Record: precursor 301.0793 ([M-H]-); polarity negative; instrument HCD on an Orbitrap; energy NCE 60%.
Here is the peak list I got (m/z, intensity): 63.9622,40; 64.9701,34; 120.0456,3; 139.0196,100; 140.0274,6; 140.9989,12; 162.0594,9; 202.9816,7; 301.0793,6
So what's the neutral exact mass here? 302.0856
Give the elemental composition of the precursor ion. C13H18ClN2O2S-
Interpreted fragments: 202.9816 C7H6ClNO2S-; 162.0594 C6H12NO2S-; 140.0274 C7H7ClN-; 64.9701 HO2S-; 63.9622 O2S-
What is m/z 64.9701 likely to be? HO2S-
m/z 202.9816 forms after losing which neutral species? C6H12N
Provide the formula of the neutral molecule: C13H19ClN2O2S
Sum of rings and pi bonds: 5
Structural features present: aniline nitrogen, sulfonamide, benzene ring, piperidine, aryl chloride
Enter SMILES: Cc1ccc(Cl)cc1NS(=O)(=O)N1CCC(C)CC1
